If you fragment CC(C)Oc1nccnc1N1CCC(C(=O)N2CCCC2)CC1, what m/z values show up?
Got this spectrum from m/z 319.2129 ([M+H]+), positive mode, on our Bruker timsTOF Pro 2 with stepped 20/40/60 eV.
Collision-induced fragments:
        mz     Height
  124.0511         61
  150.0668         21
  166.1233         11
  178.0981         52
  206.0930         63
  248.1402         22
  277.1667         54
  319.2140        100
